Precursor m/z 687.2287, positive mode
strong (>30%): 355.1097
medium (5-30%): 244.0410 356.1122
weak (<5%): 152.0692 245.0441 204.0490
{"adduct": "[2M+Na]+", "neutral_mass": "332.1195", "formula": "C17H20N2O3S", "precursor_ion": "C34H40N4NaO6S2+", "fragments": "152.0692 C6H11NNaO2+", "groups": "carboxylic acid, amide, benzene ring, piperidine, thiazole", "name": "(2R)-1-[4-(1,3-benzothiazol-2-yl)butanoyl]piperidine-2-carboxylic acid", "smiles": "O=C(O)C1CCCCN1C(=O)CCCc1nc2ccccc2s1", "instrument": "Bruker timsTOF Pro 2", "collision_energy": "stepped 20/40/60 eV", "ccs": "244.9"}
